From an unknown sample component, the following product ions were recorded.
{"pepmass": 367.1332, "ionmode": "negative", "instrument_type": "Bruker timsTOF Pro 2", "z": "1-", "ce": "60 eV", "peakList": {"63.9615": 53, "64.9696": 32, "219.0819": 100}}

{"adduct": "[M-H]-", "precursor_ion": "C17H23N2O5S-", "formula": "C17H24N2O5S", "groups": "carboxylic acid; tertiary amine; sulfonamide; benzene ring; piperidine; morpholine", "smiles": "C1CC2OCCN(C)C2CN1S(=O)(=O)c1cc(C)c(C)c(C(=O)O)c1"}
